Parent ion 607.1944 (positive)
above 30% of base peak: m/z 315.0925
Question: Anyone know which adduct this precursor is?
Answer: [2M+Na]+
Question: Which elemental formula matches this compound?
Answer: C15H14F2N2O2
Question: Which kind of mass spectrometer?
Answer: Bruker timsTOF Pro 2
Question: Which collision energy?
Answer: 40 eV
Question: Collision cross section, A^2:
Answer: 223.4
